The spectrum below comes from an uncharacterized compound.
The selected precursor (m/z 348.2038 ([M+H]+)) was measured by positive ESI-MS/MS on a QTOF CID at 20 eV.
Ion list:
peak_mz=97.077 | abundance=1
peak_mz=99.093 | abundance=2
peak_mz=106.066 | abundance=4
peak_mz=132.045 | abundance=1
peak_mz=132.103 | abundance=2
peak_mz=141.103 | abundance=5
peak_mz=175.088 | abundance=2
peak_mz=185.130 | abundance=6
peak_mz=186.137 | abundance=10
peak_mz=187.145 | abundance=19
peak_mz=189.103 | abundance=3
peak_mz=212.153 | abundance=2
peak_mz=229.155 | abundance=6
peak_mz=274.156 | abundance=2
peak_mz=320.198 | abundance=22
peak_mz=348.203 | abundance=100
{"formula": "C17H25N5O3", "groups": "amide, alcohol, tertiary amine, benzene ring, piperazine", "smiles": "CCOCC(O)CN1CCN(C(=O)Cn2nnc3ccccc32)CC1"}
